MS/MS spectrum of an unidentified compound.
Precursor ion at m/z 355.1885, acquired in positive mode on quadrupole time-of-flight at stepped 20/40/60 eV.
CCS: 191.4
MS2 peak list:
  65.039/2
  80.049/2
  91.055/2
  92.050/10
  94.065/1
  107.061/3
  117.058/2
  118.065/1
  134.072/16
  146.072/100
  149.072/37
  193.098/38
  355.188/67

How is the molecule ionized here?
[M+H]+
Determine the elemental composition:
C18H22N6O2
Which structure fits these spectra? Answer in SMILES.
Cc1ccc2nnc(CNC(=O)c3nn(C)c4c3CC(C)OC4C)n2c1
